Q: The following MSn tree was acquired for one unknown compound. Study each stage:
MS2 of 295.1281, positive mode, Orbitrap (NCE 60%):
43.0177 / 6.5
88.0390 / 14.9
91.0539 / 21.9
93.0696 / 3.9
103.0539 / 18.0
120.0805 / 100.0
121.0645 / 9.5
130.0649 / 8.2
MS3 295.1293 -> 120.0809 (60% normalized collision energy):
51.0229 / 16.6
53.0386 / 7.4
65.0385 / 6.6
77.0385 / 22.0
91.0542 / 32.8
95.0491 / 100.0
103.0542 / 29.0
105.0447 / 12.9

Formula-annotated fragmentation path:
C14H19N2O5+ -(C6H9NO5)-> C8H10N+
ADDUCT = [M+H]+
FORMULA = C14H18N2O5
CLASS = Organic acids and derivatives > Carboxylic acids and derivatives > Amino acids, peptides, and analogues
SMILES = COC(=O)C(Cc1ccccc1)NC(=O)C(N)CC(=O)O
NAME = aspartame
